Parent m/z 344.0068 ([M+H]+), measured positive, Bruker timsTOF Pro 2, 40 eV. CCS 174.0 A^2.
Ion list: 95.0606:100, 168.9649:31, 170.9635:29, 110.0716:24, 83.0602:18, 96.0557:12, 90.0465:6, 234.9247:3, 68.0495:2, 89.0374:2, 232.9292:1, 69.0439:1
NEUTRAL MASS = 342.9990
FRAGMENTS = 168.9649 C7H6Br+, 110.0716 C5H8N3+, 96.0557 C4H6N3+, 95.0606 C5H7N2+, 90.0465 C7H6+, 83.0602 C4H7N2+
FORMULA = C12H14BrN3O2S
GROUPS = sulfonamide, benzene ring, pyrazole, aryl bromide
SMILES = Cc1c(Br)cccc1S(=O)(=O)NCc1cnn(C)c1
